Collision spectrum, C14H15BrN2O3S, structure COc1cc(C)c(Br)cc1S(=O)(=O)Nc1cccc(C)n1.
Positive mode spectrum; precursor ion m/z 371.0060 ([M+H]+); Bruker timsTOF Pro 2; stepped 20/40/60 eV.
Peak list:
high (30-100%): 371.0069 [C14H16BrN2O3S+] / 108.0687 [C6H8N2+] / 81.0575 / 80.0497 [C5H6N+] / 92.0622 [C7H8+] / 168.9656 [C7H6Br+] / 91.0542 [C7H7+]
